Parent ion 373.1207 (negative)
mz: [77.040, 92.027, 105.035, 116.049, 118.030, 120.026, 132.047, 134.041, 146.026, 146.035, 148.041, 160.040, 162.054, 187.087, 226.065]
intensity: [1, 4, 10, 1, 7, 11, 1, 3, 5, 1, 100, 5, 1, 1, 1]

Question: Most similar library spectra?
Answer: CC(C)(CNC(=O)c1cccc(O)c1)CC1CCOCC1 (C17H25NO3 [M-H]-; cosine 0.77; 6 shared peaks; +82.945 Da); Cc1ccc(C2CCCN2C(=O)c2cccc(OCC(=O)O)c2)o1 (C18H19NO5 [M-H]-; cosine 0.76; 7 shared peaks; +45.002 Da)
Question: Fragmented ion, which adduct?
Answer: [M+HCOO]-
Question: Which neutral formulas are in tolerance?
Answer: C18H17FN2O3 (+0.5 ppm), C14H16N8S (+1.9 ppm), C14H21F4O2P (+2.9 ppm), C16H22FO4P (-4.5 ppm), C10H16N8O5 (-5.7 ppm); 59 CHNOPSFCl formulas within 10 ppm
Question: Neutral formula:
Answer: C18H17FN2O3
Question: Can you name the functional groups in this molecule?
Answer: amide; alcohol; nitrile; benzene ring; aryl fluoride
Question: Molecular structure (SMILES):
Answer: CC(O)CNC(=O)c1cccc(OCc2ccc(F)cc2C#N)c1
Question: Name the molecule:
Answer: 3-[(2-cyano-4-fluorophenyl)methoxy]-N-(2-hydroxypropyl)benzamide
Question: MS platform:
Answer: Bruker timsTOF Pro 2
Question: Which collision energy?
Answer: 60 eV
Question: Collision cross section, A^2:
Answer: 183.8
